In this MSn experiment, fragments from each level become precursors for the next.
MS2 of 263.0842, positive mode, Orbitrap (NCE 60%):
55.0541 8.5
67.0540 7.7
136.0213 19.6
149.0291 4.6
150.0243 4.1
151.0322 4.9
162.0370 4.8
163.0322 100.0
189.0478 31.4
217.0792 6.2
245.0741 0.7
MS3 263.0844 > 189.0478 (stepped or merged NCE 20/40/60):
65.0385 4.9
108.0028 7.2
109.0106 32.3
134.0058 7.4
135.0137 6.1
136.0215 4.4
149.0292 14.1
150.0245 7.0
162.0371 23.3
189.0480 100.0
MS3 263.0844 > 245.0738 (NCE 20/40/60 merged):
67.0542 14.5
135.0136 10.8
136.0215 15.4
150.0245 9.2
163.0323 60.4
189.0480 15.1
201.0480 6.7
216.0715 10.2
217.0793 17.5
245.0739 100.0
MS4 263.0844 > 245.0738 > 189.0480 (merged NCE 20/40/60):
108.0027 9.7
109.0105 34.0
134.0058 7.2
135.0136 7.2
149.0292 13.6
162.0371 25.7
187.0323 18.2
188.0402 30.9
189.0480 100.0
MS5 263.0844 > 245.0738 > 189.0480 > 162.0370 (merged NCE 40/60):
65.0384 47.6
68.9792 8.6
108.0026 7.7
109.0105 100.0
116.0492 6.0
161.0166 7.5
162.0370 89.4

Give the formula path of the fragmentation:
C13H15N2O2S+ -(C3H6O2)-> C10H9N2S+
C13H15N2O2S+ -(H2O)-> C13H13N2OS+ -(C3H4O)-> C10H9N2S+ -(CHN)-> C9H8NS+
1. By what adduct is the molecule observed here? [M+H]+
2. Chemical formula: C13H14N2O2S
3. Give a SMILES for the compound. C1CC(C(=O)O)CCN1c1nc2ccccc2s1
